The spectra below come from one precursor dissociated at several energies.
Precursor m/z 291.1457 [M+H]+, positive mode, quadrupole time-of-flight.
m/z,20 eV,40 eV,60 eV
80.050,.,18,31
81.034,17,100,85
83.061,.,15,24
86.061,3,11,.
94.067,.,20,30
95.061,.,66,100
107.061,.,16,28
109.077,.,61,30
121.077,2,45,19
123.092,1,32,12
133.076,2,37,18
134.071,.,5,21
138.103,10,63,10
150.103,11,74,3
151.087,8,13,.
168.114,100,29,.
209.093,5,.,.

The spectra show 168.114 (C8H14N3O+) as the strongest signal at low energy, with 95.061 (C5H7N2+) taking its place at high energy.
- Fragment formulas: 168.114 C8H14N3O+, 151.087 C8H11N2O+, 150.103 C8H12N3+, 138.103 C7H12N3+, 134.071 C7H8N3+, 133.076 C8H9N2+, 123.092 C7H11N2+, 121.077 C7H9N2+
- Which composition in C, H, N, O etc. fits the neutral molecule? C14H18N4O3
- Canonical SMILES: Cn1cc(C2OCCC2NC(=O)NCc2ccco2)cn1
- Library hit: 1-[(furan-2-yl)methyl]-3-[(2R,3S)-2-(1-methyl-1H-pyrazol-4-yl)oxolan-3-yl]urea
